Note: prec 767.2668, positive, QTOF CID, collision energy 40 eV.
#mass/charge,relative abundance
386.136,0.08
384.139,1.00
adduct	[2M+H]+
formula	C20H21N3O3S
